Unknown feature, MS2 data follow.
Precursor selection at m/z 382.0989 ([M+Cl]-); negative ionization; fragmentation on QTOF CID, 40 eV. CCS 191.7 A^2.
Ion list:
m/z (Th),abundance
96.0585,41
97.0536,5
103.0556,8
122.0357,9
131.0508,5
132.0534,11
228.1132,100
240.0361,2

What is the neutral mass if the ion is [M+Cl]-? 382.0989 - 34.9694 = 347.1295 Da.
formula_candidates=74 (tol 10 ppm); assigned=C17H21N3O3S; error=-2.5 ppm; rdbe=9
Peak-by-peak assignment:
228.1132 C13H14N3O-, loss of C4H7ClO2S
131.0508 C9H7O-, loss of C8H14ClN3O2S
122.0357 C5H4N3O-, loss of C12H17ClO2S
103.0556 C8H7-, loss of C9H14ClN3O3S
We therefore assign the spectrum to Cc1cc(NC(=O)CCc2ccccc2)n(C2CCS(=O)(=O)C2)n1, a compound of formula C17H21N3O3S.
